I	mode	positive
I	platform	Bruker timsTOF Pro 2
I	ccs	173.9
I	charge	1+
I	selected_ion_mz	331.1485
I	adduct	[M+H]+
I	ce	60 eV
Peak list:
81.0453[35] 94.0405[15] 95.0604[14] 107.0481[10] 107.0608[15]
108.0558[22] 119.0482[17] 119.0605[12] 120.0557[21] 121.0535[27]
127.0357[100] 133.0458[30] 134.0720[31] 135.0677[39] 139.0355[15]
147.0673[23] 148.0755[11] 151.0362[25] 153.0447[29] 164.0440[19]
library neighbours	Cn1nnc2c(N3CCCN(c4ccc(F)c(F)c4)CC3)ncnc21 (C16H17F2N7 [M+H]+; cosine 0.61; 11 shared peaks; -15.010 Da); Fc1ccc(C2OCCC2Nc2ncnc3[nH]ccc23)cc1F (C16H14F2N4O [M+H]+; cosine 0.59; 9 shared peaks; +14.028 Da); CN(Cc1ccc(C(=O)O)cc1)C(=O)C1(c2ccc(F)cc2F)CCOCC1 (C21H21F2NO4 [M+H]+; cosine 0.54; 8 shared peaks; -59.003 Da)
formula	C16H16F2N6
smiles	Cn1nnc2c(N3CCCC(c4ccc(F)c(F)c4)C3)ncnc21
